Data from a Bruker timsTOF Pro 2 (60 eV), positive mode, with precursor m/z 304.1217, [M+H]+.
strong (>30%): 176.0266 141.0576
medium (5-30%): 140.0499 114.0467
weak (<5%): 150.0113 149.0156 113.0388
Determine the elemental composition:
C16H18ClN3O
Compound:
1-[(5-chloroquinolin-8-yl)methyl]-N-methylpyrrolidine-2-carboxamide
Structure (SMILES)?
c1ccc2c(Cl)ccc(CN3CCCC3C(=O)NC)c2n1
